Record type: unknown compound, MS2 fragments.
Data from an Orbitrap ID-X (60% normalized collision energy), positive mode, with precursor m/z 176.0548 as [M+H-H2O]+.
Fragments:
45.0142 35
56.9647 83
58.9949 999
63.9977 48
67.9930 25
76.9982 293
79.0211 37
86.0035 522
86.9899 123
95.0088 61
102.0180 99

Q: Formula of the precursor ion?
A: C5H11BNO3S+
Q: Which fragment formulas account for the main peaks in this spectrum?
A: 86.9899 C3H3OS+; 79.0211 C2H7OS+; 58.9949 C2H3S+; 45.0142 BH2O2+
Q: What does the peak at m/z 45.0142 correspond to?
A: BH2O2+
Q: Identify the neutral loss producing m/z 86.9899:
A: C2H8BNO2
Q: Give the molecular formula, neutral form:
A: C5H12BNO4S
Q: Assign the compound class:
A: Carboxylic acids and derivatives / Amino acids, peptides, and analogues
Q: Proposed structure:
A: NC(CSCCB(O)O)C(=O)O
Q: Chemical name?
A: S-(2-boronoethyl)-L-cysteine
